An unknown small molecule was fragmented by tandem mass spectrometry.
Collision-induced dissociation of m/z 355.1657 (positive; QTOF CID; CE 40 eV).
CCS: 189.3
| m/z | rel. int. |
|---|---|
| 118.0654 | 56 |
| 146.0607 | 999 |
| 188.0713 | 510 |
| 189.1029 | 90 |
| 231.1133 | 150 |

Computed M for [M+H]+: 355.1657 - 1.0073 = 354.1584
Considering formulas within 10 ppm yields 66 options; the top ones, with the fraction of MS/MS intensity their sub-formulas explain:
C13H22N8O2S -0.6 ppm, 100%
C20H22N2O4 +1.3 ppm, 100%
C17H23FN2O5 -1.9 ppm, 100%
Result: C20H22N2O4 (+1.3 ppm, RDBE 11). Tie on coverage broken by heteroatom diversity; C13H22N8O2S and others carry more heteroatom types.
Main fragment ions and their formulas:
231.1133 C13H15N2O2+, loss of C7H8O2
189.1029 C11H13N2O+, loss of C9H10O3
188.0713 C11H10NO2+, loss of C9H13NO2
146.0607 C9H8NO+, loss of C11H15NO3
118.0654 C8H8N+, loss of C12H15NO4
Fragment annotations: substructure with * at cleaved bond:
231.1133 *CCNC(=O)c1ccc2c(c1)CCN2C(C)=O
189.1029 *CCNC(=O)c1ccc2c(c1)CCN2*
188.0713 *C(=O)c1ccc2c(c1)CCN2C(C)=O
118.0654 *c1ccc2c(c1)CCN2*
The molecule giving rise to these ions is COc1ccccc1OCCNC(=O)c1ccc2c(c1)CCN2C(C)=O (C20H22N2O4).
